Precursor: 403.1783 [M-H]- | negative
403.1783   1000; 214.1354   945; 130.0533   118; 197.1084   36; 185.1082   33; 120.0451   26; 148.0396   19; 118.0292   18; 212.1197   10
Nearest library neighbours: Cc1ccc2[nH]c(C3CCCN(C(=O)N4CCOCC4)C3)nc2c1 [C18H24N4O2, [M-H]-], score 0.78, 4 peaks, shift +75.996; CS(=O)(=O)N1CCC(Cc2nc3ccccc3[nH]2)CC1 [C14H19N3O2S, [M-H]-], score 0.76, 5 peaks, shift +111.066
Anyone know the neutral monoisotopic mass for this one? 404.1848
Formula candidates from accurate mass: C23H24N4O3 (+1.8 ppm), C18H25ClN8O (+3.9 ppm), C21H23F3N4O (+7.9 ppm); 117 CHNOPSFCl formulas within 10 ppm
What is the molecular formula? C23H24N4O3
Precursor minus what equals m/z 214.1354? C10H7NO3
Structure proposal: O=C(CN1C(=O)COc2ccccc21)N1CCC(Cc2nc3ccccc3[nH]2)CC1
MS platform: Bruker timsTOF Pro 2
Collision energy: stepped 20/40/60 eV
Collision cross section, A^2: 195.3
